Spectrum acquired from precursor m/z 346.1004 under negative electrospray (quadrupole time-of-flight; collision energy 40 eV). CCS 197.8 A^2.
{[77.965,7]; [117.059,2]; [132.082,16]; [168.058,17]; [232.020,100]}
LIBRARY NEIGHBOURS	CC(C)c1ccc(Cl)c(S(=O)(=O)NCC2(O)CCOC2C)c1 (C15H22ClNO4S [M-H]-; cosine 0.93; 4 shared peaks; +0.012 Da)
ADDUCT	[M-H]-
CANDIDATE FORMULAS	C14H22ClN3O3S (+1.8 ppm), C17H18ClF4N (+3.7 ppm), C12H19ClFN7S (-5.3 ppm); 86 CHNOPSFCl formulas within 10 ppm
FORMULA	C14H22ClN3O3S
SMILES	CC(C)c1ccc(Cl)c(S(=O)(=O)NCCNC(=O)N(C)C)c1
NAME	1-{2-[2-chloro-5-(propan-2-yl)benzenesulfonamido]ethyl}-3,3-dimethylurea
